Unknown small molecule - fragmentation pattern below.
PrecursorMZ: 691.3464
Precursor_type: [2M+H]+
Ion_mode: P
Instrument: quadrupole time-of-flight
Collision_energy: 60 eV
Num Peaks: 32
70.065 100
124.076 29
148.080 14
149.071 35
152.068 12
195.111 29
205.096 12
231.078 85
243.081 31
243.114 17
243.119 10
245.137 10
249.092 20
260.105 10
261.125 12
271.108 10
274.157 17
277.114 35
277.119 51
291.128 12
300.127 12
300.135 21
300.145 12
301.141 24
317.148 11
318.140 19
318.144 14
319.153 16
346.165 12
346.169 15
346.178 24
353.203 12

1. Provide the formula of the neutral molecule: C18H23N3O4
2. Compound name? ethyl N-[3-(1-cyclopropyl-5-oxopyrrolidine-3-amido)-2-methylphenyl]carbamate
3. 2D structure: CCOC(=O)Nc1cccc(NC(=O)C2CC(=O)N(C3CC3)C2)c1C
